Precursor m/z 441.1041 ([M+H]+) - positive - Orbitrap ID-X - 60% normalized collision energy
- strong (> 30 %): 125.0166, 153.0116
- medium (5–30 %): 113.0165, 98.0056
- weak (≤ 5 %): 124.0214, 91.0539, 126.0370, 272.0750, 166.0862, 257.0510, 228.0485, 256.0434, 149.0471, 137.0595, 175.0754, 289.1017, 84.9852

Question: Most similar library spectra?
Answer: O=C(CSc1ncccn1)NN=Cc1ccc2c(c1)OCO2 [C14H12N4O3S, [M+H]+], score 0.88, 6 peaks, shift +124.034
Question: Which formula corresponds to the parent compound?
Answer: C21H20N4O3S2
Question: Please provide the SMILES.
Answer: COc1cccc(C2CC(c3cccs3)=NN2C(=O)CSc2ncccn2)c1OC
